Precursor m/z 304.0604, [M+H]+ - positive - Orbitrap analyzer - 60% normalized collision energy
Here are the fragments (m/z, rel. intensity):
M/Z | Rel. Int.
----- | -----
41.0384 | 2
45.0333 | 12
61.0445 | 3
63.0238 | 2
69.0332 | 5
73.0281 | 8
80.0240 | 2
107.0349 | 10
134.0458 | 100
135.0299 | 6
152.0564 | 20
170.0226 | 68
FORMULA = C10H11ClFN5O3
SMILES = Nc1nc(Cl)nc2c1ncn2C1OC(CO)C(O)C1F
NAME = Clofarabine
